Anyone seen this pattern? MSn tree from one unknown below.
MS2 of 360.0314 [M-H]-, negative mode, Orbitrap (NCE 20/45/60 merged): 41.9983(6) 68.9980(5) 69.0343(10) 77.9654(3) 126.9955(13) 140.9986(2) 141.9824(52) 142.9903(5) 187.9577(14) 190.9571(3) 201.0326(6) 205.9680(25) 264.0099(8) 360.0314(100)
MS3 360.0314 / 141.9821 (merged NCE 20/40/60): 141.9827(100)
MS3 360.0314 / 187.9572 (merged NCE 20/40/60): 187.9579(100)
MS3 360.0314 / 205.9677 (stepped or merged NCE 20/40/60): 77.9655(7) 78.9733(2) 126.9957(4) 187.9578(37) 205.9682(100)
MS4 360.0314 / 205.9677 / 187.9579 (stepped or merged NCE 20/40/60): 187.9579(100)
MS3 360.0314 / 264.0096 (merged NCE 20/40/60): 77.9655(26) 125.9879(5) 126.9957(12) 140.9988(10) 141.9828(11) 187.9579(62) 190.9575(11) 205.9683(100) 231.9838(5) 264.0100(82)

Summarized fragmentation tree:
C14H15ClNO6S-, minus C8H12O4 gives C6H3ClNO2S-
C14H15ClNO6S-, minus C8H10O3 gives C6H5ClNO3S-, minus H2O gives C6H3ClNO2S-
C14H15ClNO6S-, minus C5H4O2 gives C9H11ClNO4S-
Q: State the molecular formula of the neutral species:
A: C14H16ClNO6S
Q: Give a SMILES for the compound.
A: C1(C(=O)NS(=O)(=O)c2cc(Cl)ccc2OCCOC)=COCC1
